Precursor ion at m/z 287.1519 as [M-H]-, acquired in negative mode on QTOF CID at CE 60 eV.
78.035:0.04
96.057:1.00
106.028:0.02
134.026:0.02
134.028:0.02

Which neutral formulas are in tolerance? C8H20N10S (-0.5 ppm), C7H22ClFN8O (+0.9 ppm), C15H20N4O2 (+1.9 ppm), C10H20F4N4O (+6.4 ppm); 15 CHNOPSFCl formulas within 10 ppm
Top-ranked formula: C15H20N4O2
Structure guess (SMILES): COc1ccc(NC(=O)CC(C)n2nc(C)nc2C)cc1
What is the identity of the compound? 3-(3,5-dimethyl-1H-1,2,4-triazol-1-yl)-N-(4-methoxyphenyl)butanamide
